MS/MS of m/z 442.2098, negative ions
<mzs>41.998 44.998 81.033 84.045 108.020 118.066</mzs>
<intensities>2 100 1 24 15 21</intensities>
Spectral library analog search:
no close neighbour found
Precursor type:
[M+HCOO]-
Best-fit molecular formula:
C21H27N5O3
Which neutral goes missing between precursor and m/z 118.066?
C14H20N4O5
Write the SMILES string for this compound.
O=C(Nc1cnn(CC2CCCO2)c1)NC(CN1CCCC1=O)c1ccccc1
Instrument:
Orbitrap ID-X
Collision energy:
NCE 60%
